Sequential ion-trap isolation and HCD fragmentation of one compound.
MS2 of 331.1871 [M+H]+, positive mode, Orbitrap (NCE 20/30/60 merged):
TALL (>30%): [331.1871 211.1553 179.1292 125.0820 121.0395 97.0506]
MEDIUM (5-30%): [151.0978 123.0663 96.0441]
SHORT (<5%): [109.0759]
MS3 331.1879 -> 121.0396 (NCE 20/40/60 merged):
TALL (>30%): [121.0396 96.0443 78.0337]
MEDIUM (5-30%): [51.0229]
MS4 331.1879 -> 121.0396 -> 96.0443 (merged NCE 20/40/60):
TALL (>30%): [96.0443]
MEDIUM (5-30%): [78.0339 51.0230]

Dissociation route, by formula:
C16H23N6O2+ -(C10H18N4O)-> C6H5N2O+
Formula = C16H22N6O2
Smiles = CCn1c(C(=O)Nc2ccccn2)nnc1N1CCC(OC)CC1
